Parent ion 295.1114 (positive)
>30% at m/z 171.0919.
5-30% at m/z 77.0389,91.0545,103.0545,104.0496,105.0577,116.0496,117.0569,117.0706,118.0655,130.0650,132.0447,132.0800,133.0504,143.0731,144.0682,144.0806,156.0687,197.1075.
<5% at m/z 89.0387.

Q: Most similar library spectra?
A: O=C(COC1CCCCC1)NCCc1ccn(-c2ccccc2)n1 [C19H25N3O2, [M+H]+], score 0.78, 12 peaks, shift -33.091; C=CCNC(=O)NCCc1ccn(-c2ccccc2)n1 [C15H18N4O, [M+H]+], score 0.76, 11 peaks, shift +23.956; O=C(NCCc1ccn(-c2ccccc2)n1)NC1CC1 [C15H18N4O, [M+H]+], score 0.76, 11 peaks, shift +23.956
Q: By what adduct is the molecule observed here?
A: [M+H]+
Q: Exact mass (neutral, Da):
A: 294.1038
Q: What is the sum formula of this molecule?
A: C14H18N2O3S
Q: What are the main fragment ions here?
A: 171.0919 C11H11N2+, 144.0682 C9H8N2+, 117.0706 C9H9+, 103.0545 C8H7+, 91.0545 C7H7+, 77.0389 C6H5+
Q: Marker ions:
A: 91.0545 = benzyl/tropylium, 77.0389 = phenyl
Q: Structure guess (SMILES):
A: c1cc(C(C)C)ccc1-n1ccnc1S(=O)(=O)CCO
Q: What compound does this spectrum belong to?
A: 2-({1-[4-(propan-2-yl)phenyl]-1H-imidazol-2-yl}sulfonyl)ethan-1-ol
Q: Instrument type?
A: Bruker timsTOF Pro 2
Q: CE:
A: 60 eV
Q: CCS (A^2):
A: 166.1
